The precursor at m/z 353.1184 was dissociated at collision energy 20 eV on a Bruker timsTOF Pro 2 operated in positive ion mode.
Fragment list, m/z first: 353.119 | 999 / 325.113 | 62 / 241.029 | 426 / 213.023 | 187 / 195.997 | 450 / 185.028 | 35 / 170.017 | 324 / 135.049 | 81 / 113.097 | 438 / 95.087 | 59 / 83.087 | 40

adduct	[M+H]+
formula	C16H18ClFN4O2
smiles	c1ccc(-n2cc(C(=O)NC3(CCC)CCOC3)nn2)c(F)c1Cl
